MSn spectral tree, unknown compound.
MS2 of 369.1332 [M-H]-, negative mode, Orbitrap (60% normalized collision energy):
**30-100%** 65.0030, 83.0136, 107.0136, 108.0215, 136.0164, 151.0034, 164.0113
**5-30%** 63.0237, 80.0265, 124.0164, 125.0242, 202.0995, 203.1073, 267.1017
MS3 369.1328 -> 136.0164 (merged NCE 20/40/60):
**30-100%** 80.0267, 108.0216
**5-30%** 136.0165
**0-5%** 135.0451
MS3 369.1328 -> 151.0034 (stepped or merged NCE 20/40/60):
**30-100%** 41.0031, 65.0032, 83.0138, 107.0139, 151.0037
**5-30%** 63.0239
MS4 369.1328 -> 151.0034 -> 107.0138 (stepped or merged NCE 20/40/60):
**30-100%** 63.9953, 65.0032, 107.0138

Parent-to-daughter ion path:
C21H21O6- -(C14H17O3)-> C7H4O3-
C21H21O6- -(C14H18O2)-> C7H3O4- -(CO2)-> C6H3O2-
From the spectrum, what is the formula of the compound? C21H22O6. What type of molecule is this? Flavans. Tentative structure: Oc1cc(O)cc2c1C(=O)CC(c1cc(CC=C(C)C)c(O)c(OC)c1)O2. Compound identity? 5'-Prenylhomoeriodictyol. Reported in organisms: Erythrina abyssinica, Erythrina mildbraedii, Erythrina berteroana.
